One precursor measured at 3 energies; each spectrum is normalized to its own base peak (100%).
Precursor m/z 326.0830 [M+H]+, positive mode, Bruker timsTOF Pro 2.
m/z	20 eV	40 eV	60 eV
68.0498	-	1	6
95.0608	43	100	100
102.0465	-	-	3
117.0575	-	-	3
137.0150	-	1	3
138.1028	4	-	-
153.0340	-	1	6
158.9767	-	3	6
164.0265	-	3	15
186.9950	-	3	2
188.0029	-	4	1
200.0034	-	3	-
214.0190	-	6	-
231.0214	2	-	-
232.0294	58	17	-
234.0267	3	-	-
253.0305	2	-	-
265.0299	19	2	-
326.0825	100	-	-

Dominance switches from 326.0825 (C15H18Cl2N3O+) to 95.0608 (C5H7N2+) across the collision energy range.
1. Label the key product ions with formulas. 265.0299 C13H11Cl2N2+, 232.0294 C10H12Cl2NO+, 164.0265 C9H7ClN+, 95.0608 C5H7N2+
2. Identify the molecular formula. C15H17Cl2N3O
3. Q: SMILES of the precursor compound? Cc1c[nH]nc1CN1CCOC(c2ccc(Cl)c(Cl)c2)C1
